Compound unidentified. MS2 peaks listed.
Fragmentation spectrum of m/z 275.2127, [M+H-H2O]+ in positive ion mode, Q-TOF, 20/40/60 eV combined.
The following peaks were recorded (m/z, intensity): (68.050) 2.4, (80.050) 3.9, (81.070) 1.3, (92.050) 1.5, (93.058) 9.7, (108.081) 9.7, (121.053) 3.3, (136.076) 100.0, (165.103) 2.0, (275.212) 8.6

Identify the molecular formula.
C17H28N2O2
Proposed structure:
CC(C)c1[nH]ccc1C(=O)NCC(C)(C)C1(O)CCCC1
